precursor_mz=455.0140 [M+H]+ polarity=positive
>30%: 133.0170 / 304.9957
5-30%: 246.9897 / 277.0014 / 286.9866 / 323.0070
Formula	C18H15ClN2O6S2
Class	Organoheterocyclic compounds > Benzodioxoles
Name	Sitaxsentan
Smiles	Cc1cc2c(cc1CC(=O)c1sccc1S(=O)(=O)Nc1onc(C)c1Cl)OCO2
Instrument	Orbitrap ID-X
Collision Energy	NCE 15
